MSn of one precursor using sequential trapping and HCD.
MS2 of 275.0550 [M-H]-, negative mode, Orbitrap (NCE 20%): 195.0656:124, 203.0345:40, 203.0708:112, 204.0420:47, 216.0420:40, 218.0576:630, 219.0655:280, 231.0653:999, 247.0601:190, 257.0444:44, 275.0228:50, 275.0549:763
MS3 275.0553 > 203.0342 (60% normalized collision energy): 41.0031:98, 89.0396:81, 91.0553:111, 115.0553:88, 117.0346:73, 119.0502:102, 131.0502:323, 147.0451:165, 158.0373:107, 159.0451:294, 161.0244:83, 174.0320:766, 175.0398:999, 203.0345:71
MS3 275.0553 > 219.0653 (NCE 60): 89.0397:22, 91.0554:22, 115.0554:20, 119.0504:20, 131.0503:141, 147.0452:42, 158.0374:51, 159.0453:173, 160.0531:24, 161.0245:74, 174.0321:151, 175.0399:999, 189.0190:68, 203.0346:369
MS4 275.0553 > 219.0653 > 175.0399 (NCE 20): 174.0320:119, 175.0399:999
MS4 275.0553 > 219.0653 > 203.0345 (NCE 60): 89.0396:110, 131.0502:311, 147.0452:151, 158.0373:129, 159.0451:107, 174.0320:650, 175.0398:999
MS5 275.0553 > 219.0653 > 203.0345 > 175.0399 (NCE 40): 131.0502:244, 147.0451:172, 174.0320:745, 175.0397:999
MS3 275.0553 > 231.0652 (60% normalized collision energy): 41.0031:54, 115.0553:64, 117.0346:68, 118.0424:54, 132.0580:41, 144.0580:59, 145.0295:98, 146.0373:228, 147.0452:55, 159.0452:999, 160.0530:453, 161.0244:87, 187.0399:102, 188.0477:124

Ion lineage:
C14H11O6- -(C3H4O2)-> C11H7O4-
C14H11O6- -(C2O2)-> C12H11O4- -(C2H4O)-> C10H7O3-
C14H11O6- -(C2O2)-> C12H11O4- -(CH4)-> C11H7O4- -(CO)-> C10H7O3-
C14H11O6- -(CO2)-> C13H11O4-
Elemental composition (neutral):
C14H12O6
Compound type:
Benzofurans / Benzofuranones
What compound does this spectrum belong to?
Talaroflavone
Annotation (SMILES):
COc1cc(O)c2c(c1)C1(OC2=O)C(C)=CC(=O)C1O
Genus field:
Alternaria
